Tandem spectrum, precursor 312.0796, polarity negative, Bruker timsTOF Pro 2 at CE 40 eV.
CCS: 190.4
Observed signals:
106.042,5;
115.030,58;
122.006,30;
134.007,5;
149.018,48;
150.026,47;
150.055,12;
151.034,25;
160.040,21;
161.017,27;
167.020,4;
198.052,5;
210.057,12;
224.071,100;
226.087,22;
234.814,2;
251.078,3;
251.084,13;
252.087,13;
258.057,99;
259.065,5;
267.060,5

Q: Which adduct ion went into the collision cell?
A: [M-H]-
Q: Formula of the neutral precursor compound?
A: C16H15N3O2S
Q: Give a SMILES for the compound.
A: Cc1ccc(C(=O)N2CCc3c(sc(N)c3C#N)C2)cc1O
